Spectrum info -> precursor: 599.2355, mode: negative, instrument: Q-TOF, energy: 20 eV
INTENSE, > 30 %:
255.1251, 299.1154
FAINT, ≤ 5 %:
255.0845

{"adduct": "[2M-H]-", "formula": "C15H16N4O3", "precursor_ion": "C30H31N8O6-", "smiles": "Cc1n[nH]c(CC(=O)N2CCc3ccccc3C2C(=O)O)n1"}
